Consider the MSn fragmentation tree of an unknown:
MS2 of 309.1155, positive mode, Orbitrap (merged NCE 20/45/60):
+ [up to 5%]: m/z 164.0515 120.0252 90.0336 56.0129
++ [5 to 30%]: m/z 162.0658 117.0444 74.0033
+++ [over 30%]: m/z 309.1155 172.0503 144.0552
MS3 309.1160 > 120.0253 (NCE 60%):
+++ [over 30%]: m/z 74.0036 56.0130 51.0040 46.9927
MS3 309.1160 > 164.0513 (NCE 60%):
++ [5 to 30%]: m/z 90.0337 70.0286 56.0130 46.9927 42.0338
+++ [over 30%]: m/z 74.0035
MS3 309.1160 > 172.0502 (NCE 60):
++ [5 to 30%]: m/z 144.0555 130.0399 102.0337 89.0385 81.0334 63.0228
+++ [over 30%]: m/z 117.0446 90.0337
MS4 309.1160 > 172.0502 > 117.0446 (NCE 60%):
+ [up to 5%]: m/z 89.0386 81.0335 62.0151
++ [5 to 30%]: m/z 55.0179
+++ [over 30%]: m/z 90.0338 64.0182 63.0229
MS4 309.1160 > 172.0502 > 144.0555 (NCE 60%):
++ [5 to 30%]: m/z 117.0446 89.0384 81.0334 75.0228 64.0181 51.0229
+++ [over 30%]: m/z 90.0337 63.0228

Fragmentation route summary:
C14H15F2N4O2+ -(C10H11N3O)-> C4H4F2NO+
C14H15F2N4O2+ -(C8H7N3)-> C6H8F2NO2+
C14H15F2N4O2+ -(C5H9F2NO)-> C9H6N3O+ -(C2HNO)-> C7H5N2+
C14H15F2N4O2+ -(C5H9F2NO)-> C9H6N3O+ -(CO)-> C8H6N3+
- Which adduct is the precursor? [M+H]+
- Anyone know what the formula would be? C14H14F2N4O2
- Elucidated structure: O=C(c1ccc(-c2ncn[nH]2)cc1)N1CCOC(C(F)F)C1
